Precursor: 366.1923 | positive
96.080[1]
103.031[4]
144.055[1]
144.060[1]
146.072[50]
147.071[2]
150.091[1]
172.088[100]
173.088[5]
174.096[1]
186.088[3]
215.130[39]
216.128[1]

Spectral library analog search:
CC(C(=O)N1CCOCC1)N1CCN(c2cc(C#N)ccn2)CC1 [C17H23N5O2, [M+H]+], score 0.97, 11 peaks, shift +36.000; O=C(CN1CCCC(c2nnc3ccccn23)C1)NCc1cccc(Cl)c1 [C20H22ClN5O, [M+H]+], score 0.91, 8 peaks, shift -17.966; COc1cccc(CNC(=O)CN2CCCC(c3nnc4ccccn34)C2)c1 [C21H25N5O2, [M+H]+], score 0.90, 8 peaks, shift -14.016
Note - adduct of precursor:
[M+H]+
Elemental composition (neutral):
C20H23N5O2
Major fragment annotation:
215.130 C12H15N4+, 172.088 C10H10N3+, 146.072 C8H8N3+
Present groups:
amide, methoxy, tertiary amine, nitrile, benzene ring, pyridine, piperazine
SMILES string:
COc1ccccc1NC(=O)C(C)N1CCN(c2cc(C#N)ccn2)CC1
Instrument:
Bruker timsTOF Pro 2
Energy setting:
40 eV
Collision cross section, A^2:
200.2
